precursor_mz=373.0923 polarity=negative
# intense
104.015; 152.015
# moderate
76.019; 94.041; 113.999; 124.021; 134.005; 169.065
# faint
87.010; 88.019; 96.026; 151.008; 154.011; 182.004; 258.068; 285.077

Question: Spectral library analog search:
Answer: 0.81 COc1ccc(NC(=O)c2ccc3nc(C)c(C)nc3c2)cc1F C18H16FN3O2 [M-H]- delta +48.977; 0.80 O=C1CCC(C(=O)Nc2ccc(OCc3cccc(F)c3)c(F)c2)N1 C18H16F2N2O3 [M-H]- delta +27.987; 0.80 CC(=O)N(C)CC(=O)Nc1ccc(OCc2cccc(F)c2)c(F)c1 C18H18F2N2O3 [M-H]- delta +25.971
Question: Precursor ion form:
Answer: [M-H]-
Question: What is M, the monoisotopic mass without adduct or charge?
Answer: 374.0991
Question: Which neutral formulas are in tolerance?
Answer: C18H13F3N4O2 (+1.4 ppm), C13H24Cl2N2O6 (-4.2 ppm), C21H20F2S2 (+5.7 ppm); 144 CHNOPSFCl formulas within 10 ppm
Question: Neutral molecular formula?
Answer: C18H13F3N4O2
Question: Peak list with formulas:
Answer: 152.015 C7H3FNO2-, 134.005 C7HFNO-, 124.021 C6H3FNO-, 104.015 C6H2NO-, 94.041 C4H4N3-
Question: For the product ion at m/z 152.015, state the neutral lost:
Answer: C11H9F2N3
Question: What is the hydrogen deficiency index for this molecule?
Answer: 13
Question: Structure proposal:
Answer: O=C(Nc1ccc(OC(F)F)c(F)c1)c1cccc(Nc2ncccn2)c1
Question: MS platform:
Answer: Bruker timsTOF Pro 2
Question: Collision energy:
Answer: 60 eV
Question: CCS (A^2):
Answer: 190.4
